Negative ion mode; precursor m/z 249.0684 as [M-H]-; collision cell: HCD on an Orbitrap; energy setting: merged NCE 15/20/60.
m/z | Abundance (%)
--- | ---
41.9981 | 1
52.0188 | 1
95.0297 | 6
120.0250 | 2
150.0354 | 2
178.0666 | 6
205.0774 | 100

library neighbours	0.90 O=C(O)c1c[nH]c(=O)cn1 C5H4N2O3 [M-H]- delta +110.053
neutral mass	250.0754
formula	C12H11FN2O3
fragments	205.0774 C11H10FN2O-, 178.0666 C10H9FNO-, 95.0297 C6H4F-
smiles	O=C(O)C1=NN(Cc2ccc(F)cc2)C(=O)CC1
